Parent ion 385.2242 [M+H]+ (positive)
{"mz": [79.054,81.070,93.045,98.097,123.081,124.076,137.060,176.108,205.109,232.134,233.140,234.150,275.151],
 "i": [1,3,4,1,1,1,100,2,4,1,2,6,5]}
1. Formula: C21H28N4O3
2. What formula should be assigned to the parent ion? C21H29N4O3+
3. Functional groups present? amide, furan, pyrimidine
4. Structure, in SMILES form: c1ncncc1CN(C(C)=O)C1CCCN(C(=O)c2cc(C)c(CC)o2)CC1
5. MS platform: Bruker timsTOF Pro 2
6. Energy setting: 40 eV
7. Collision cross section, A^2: 196.1
